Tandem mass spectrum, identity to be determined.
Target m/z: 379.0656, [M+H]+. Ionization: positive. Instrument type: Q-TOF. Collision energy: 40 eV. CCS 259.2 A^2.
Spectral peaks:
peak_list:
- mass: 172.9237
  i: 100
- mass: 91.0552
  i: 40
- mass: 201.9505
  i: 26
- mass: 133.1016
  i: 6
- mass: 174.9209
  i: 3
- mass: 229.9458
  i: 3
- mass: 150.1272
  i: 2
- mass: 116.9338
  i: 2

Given [M+H]+, one obtains M = 379.0656 - 1.0073 = 378.0583 Da.
The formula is C17H19BrN2O3 (+1.1 ppm, RDBE 9).
Fragment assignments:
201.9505 C6H5BrNO2+, loss of C11H15NO
172.9237 C5H2BrO2+, loss of C12H18N2O
133.1016 C10H13+, loss of C7H7BrN2O3
91.0552 C7H7+, loss of C10H13BrN2O3; benzyl/tropylium
These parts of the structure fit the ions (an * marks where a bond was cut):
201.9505 *CNC(=O)c1ccc(Br)o1
172.9237 *C(=O)c1ccc(Br)o1
133.1016 *CC(CC)c1ccccc1
91.0552 *C(*)c1ccccc1
Identified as 2-[(5-bromofuran-2-yl)formamido]-N-(2-phenylbutyl)acetamide (C17H19BrN2O3); SMILES: CCC(CNC(=O)CNC(=O)c1ccc(Br)o1)c1ccccc1
